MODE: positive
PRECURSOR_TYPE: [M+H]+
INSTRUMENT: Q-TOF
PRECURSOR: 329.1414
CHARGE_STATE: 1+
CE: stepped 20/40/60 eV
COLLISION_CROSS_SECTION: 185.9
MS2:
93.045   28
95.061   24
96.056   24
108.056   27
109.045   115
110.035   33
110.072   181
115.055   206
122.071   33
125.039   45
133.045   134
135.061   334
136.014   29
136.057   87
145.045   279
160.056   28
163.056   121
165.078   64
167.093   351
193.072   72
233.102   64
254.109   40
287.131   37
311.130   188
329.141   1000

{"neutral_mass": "328.1336", "precursor_ion": "C17H18FN4O2+", "fragments": "167.093 C7H11N4O+, 145.045 C10H6F+, 135.061 C9H8F+", "diagnostic_ions": "109.045 = fluorobenzyl", "formula": "C17H17FN4O2", "rdbe": "11", "groups": "amide, lactam, benzene ring, pyrazole, aryl fluoride", "smiles": "CN1CCn2nc(NC(=O)C3CC3c3ccc(F)cc3)cc2C1=O"}
